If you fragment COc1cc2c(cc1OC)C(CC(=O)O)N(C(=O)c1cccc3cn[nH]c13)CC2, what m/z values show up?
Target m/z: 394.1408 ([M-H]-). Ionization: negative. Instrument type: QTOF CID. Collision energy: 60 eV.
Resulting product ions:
175.0640: 5 <C10H9NO2-> | 160.0521: 9 <C8H6N3O-> | 147.0452: 100 <C9H7O2-> | 146.0374: 24 | 142.0412: 21 <C8H4N3-> | 119.0499: 5 <C8H7O-> | 117.0464: 42 <C7H5N2-> | 115.0306: 10 <C7H3N2->
